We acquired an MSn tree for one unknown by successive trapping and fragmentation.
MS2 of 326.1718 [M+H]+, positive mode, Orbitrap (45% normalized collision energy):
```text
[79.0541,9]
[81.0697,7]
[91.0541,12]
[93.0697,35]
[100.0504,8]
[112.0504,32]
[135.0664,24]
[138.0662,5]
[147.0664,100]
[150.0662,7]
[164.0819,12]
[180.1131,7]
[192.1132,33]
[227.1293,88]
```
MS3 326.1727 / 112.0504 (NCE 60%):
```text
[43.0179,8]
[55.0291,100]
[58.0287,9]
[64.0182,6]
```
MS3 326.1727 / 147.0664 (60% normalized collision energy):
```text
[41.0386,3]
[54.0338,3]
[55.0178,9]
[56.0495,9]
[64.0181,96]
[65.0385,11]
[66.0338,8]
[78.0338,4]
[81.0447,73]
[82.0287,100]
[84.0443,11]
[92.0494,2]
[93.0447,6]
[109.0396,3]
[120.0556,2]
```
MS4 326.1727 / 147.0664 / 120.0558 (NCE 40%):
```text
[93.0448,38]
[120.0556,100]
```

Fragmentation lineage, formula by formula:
C16H20N7O+, minus C12H14N4 gives C4H6N3O+
C16H20N7O+, minus C9H13N3O gives C7H7N4+, minus CHN gives C6H6N3+
FORMULA: C16H19N7O
SMILES: Cn1c(C2C(C3CC3)CCN2c2ncnn3cccc23)n[nH]c1=O
